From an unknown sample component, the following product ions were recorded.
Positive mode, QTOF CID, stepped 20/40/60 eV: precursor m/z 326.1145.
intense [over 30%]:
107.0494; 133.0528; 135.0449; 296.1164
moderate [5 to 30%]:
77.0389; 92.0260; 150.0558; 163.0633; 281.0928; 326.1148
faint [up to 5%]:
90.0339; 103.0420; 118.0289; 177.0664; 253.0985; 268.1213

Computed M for [M+H]+: 326.1145 - 1.0073 = 325.1072
Candidates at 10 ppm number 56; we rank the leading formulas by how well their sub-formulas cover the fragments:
C10H15N9O2S +0.9 ppm, 100%
C17H15N3O4 +3.0 ppm, 100%
C12H16ClN7O2 +5.6 ppm, 100%
C11H16N7O3P +6.2 ppm, 100%
C13H19F3NO3P +5.4 ppm, 99%
Tie-break: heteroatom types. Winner C17H15N3O4 (+3.0 ppm, RDBE 12); runner-up C10H15N9O2S needs more element kinds.
MS2 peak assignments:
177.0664 C9H9N2O2+, loss of C8H7NO2
150.0558 C8H8NO2+, loss of C9H8N2O2
135.0449 C8H7O2+, loss of C9H9N3O2; methylenedioxybenzyl or methoxybenzoyl
133.0528 C8H7NO+, loss of C9H9N2O3
107.0494 C7H7O+, loss of C10H9N3O3
103.0420 C7H5N+, loss of C10H11N2O4
77.0389 C6H5+, loss of C11H11N3O4; phenyl
Substructures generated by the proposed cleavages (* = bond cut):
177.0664 *c1nonc1-c1ccc(OC)cc1
150.0558 *NC(=O)c1cccc(OC)c1
135.0449 *C(=O)c1cccc(OC)c1
So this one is 3-methoxy-N-[4-(4-methoxyphenyl)-1,2,5-oxadiazol-3-yl]benzamide, C17H15N3O4, with SMILES COc1ccc(-c2nonc2NC(=O)c2cccc(OC)c2)cc1.
